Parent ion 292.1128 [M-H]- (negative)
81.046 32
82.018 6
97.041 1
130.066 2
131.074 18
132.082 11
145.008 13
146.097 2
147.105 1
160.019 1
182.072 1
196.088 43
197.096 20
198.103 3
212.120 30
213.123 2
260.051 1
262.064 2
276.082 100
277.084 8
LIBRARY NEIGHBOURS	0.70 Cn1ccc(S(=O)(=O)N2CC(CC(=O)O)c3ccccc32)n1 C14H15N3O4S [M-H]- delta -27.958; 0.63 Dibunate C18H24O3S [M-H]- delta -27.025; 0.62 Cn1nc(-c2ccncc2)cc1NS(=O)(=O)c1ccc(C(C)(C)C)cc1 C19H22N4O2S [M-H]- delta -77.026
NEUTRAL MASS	293.1198
FORMULA	C14H19N3O2S
PRECURSOR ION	C14H18N3O2S-
FRAGMENTS	276.082 C13H14N3O2S-; 145.008 C4H5N2O2S-; 132.082 C9H10N-; 131.074 C9H9N-; 81.046 C4H5N2-
GROUPS	aniline nitrogen, sulfonamide, benzene ring, pyrazole
NAME	N-(4-tert-butylphenyl)-1-methyl-1H-pyrazole-5-sulfonamide
SMILES	Cn1nccc1S(=O)(=O)Nc1ccc(C(C)(C)C)cc1
INSTRUMENT	Bruker timsTOF Pro 2
COLLISION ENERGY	60 eV
CCS	171.4
